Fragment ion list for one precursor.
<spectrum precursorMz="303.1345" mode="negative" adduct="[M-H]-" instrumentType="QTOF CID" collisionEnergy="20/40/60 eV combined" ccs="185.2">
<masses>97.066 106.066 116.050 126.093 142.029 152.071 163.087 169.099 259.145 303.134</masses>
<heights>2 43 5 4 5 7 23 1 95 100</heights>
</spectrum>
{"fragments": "259.145 C15H19N2O2-; 163.087 C9H11N2O-; 152.071 C8H10NO2-; 142.029 C9H4NO-; 126.093 C7H12NO-; 116.050 C8H6N-; 106.066 C7H8N-", "neutral_losses": "CO2 (carbon dioxide) to 259.145", "formula": "C16H20N2O4", "rdbe": "8", "smiles": "Cc1cc(NC(=O)CN2CCCCCC2=O)cc(C(=O)O)c1"}
